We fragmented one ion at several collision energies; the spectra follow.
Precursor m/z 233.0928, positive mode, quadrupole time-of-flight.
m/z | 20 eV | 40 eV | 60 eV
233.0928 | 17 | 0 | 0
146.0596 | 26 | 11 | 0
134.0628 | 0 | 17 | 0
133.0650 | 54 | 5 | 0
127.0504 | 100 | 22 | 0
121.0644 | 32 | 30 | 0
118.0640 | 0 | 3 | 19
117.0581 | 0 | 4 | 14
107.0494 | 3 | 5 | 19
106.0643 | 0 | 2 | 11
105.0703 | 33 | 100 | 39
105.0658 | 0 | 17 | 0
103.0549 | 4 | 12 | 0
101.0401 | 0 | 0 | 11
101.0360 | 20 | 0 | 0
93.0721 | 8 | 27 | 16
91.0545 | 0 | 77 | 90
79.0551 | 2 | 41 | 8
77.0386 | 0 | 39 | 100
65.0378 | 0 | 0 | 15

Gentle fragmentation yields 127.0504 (C5H7N2O2+) as the main ion, while stronger fragmentation makes 77.0386 (C6H5+) the main ion.
Q: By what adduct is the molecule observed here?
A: [M+H-CH3OH]+
Q: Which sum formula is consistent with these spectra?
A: C13H16N2O4
Q: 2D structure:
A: c1(=O)oc(COC)nn1CCOc1ccccc1C
